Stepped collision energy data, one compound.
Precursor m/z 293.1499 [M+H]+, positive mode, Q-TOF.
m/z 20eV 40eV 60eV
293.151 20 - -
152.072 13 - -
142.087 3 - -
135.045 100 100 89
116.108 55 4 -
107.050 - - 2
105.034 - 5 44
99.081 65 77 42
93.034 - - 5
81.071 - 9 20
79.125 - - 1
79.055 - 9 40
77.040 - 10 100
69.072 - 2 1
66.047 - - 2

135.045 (C8H7O2+) is most intense at low collision energy but is overtaken by 77.040 (C6H5+) at high collision energy.
Q: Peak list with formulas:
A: 152.072 C8H10NO2+, 135.045 C8H7O2+, 116.108 C6H14NO+, 105.034 C7H5O+, 99.081 C6H11O+, 81.071 C6H9+, 79.055 C6H7+, 77.040 C6H5+
Q: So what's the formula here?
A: C15H20N2O4
Q: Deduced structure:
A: O=C(NCc1cccc2c1OCO2)NCC1CCOCC1
